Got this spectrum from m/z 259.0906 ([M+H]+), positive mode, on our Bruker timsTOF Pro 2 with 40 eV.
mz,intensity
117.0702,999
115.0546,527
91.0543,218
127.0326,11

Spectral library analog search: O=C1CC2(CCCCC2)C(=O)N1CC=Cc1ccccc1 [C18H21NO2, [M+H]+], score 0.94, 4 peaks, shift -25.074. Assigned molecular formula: C14H14N2OS. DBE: 9. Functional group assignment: amide; benzene ring; thiazole. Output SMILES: n1c(C)csc1NC(=O)C1(c2ccccc2)CC1.
